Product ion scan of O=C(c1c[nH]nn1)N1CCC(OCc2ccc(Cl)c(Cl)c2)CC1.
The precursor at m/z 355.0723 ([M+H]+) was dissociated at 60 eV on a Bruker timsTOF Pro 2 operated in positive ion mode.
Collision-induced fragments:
strong (>30%): 158.9766 [C7H5Cl2+]
medium (5-30%): 89.0391 [C7H5+] 96.0197 [C3H2N3O+] 123.0001 [C7H4Cl+] 132.9611
weak (<5%): 82.0657 [C5H8N+] 84.0813 [C5H10N+] 99.0002
